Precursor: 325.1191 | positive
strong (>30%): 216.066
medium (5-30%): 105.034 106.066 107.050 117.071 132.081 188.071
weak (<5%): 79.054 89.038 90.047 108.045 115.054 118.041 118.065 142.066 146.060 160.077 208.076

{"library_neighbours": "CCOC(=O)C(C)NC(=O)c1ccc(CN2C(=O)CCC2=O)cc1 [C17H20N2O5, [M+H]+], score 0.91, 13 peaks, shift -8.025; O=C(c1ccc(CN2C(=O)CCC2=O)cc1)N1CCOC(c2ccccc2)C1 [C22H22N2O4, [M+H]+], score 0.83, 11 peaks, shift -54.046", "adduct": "[M+H]+", "formula": "C18H16N2O4", "fragments": "216.066 C12H10NO3+; 208.076 C14H10NO+; 188.071 C11H10NO2+; 160.077 C10H10NO+; 132.081 C9H10N+; 107.050 C7H7O+; 106.066 C7H8N+; 105.034 C7H5O+", "smiles": "O=C(Nc1ccccc1O)c1ccc(CN2C(=O)CCC2=O)cc1", "instrument": "Bruker timsTOF Pro 2", "collision_energy": "40 eV", "ccs": "183.1"}
